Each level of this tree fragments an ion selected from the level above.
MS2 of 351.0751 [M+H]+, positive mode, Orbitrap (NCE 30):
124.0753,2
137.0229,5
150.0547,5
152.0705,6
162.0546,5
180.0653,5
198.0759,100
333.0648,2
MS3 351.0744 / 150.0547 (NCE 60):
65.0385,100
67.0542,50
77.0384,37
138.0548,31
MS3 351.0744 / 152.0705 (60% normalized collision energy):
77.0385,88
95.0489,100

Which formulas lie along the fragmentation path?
C16H16ClN2O5+, minus C8H8ClNO3 gives C8H8NO2+
C16H16ClN2O5+, minus C8H6ClNO3 gives C8H10NO2+
{"formula": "C16H15ClN2O5", "name": "N-(6-chloro-1,3-dioxaindan-5-yl)-2-(oxan-4-yl)-1,3-oxazole-4-carboxamide", "smiles": "O=C(Nc1cc2c(cc1Cl)OCO2)c1coc(C2CCOCC2)n1"}
